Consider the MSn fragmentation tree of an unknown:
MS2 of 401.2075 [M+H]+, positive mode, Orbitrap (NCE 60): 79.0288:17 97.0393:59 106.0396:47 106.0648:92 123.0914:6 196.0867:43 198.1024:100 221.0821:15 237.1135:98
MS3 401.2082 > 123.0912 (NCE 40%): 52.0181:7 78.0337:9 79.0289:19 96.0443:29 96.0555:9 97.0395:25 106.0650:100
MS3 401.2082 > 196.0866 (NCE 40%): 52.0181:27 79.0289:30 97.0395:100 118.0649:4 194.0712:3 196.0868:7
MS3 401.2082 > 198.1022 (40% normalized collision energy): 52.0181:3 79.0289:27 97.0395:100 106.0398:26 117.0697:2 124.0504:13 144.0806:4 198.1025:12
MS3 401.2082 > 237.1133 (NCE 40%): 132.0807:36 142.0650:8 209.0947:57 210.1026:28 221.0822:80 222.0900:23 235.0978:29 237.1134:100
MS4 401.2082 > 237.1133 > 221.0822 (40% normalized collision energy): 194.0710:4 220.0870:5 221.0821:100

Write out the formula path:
C23H25N6O+ -(C16H14N4O)-> C7H11N2+
C23H25N6O+ -(C11H15N3O)-> C12H10N3+
C23H25N6O+ -(C9H12N2O)-> C14H13N4+ -(CH4)-> C13H9N4+
1. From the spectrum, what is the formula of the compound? C23H24N6O
2. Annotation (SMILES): Cc1ccc(-c2nc3cnccn3c2NCCC(=O)NC(C)c2ccccn2)cc1
